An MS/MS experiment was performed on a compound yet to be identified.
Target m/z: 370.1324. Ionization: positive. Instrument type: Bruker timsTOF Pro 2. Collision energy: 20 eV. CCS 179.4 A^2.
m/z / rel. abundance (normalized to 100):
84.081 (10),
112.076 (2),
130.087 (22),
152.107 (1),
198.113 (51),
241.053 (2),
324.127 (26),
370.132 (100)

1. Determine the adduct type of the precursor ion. [M+H]+
2. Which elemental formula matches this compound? C17H23NO6S
3. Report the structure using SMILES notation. C(=O)(O)C1(C)CCN(C(=O)CCCOc2ccc(S(C)(=O)=O)cc2)C1
